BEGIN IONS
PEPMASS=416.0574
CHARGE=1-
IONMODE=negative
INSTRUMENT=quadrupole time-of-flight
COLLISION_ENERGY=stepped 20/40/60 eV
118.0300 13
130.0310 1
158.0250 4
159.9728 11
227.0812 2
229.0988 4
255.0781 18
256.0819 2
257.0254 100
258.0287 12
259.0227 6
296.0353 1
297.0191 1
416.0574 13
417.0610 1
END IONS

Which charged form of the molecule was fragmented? [M-H]-
What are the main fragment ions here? 257.0254 C11H11Cl2N2O-; 255.0781 C14H11N2O3-; 159.9728 C6H4Cl2N-; 158.0250 C9H4NO2-; 118.0300 C7H4NO-
What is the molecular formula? C20H17Cl2N3O3
Compute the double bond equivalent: 13
Which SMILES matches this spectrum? Clc1ccc(NC(=O)C2CCCN2C(=O)Cc2noc3ccccc23)c(Cl)c1
Give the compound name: 1-[2-(1,2-benzoxazol-3-yl)acetyl]-N-(2,4-dichlorophenyl)pyrrolidine-2-carboxamide
